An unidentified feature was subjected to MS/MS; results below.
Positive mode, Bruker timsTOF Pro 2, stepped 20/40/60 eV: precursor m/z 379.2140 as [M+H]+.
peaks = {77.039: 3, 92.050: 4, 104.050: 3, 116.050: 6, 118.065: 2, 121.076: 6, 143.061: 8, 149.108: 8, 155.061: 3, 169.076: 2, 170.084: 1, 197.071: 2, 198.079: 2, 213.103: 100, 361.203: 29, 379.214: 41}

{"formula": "C22H26N4O2", "groups": "amide, alcohol, benzene ring, pyridine, pyrazole", "smiles": "N(CCCO)(Cc1ccccn1)C(=O)c1cc(C(C)C)n(-c2ccccc2)n1", "name": "N-(3-hydroxypropyl)-1-phenyl-5-(propan-2-yl)-N-[(pyridin-2-yl)methyl]-1H-pyrazole-3-carboxamide"}
